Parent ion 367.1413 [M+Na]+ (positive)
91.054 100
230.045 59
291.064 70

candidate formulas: C14H21F5N2O2 (-0.7 ppm), C22H20N2O2 (-1.2 ppm), C13H22FN6O2P (-1.5 ppm), C11H22F2N4O6 (+3.9 ppm), C16H26Cl2N4 (-4.0 ppm); 32 CHNOPSFCl formulas within 5 ppm
formula: C22H20N2O2
diagnostic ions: 91.054 = benzyl/tropylium
name: 2-[benzoyl(methyl)amino]-N-benzylbenzamide
smiles: CN(C(=O)c1ccccc1)c1ccccc1C(=O)NCc1ccccc1
instrument: Orbitrap ID-X
collision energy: NCE 45%
